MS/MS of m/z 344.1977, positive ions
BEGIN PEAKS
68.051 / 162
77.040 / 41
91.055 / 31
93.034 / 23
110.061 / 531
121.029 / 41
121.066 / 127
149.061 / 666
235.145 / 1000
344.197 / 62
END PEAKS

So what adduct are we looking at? [M+H]+. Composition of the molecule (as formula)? C19H25N3O3. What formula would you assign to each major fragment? 235.145 C13H19N2O2+; 149.061 C9H9O2+; 121.066 C8H9O+; 121.029 C7H5O2+; 110.061 C6H8NO+; 91.055 C7H7+; 77.040 C6H5+; 68.051 C4H6N+. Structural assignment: CCOc1cccc(C(=O)N2CCN(Cc3c(C)noc3C)CC2)c1. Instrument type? Bruker timsTOF Pro 2. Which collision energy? 20/40/60 eV combined. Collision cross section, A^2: 192.5.
